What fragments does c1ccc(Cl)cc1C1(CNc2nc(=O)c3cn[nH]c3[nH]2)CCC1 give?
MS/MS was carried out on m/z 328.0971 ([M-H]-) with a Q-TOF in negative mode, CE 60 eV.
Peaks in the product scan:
BEGIN PEAKS
  m=191.038 i=1.00
  m=133.016 i=0.30 (C5HN4O-)
  m=135.031 i=0.10 (C5H3N4O-)
  m=162.042 i=0.09 (C6H4N5O-)
  m=92.025 i=0.04
  m=106.029 i=0.04
  m=108.020 i=0.04
  m=135.036 i=0.02
END PEAKS
CCS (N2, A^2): 181.8
